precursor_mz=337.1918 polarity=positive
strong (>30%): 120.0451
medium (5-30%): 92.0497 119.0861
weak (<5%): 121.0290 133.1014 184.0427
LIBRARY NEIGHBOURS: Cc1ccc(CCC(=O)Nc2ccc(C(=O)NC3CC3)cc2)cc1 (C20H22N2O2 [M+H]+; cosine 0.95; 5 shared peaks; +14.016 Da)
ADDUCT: [M+H]+
FORMULA: C21H24N2O2
FRAGMENTS: 120.0451 C7H6NO+, 119.0861 C9H11+, 92.0497 C6H6N+
SMILES: Cc1ccc(CCC(=O)Nc2ccc(C(=O)NC3CC3)cc2)c(C)c1
INSTRUMENT: Bruker timsTOF Pro 2
COLLISION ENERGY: 40 eV
CCS: 260.9
